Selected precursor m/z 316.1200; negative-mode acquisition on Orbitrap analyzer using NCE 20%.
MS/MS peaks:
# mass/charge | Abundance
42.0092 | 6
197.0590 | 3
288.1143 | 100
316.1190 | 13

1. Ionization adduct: [M-H]-
2. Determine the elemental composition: C18H15N5O
3. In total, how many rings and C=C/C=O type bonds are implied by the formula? 14
4. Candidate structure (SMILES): Cc1ccc(-c2oncc2-c2nnnn2-c2ccc(C)cc2)cc1
5. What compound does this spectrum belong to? 1-(4-methylphenyl)-5-[5-(4-methylphenyl)-4-isoxazolyl]-1H-tetraazole
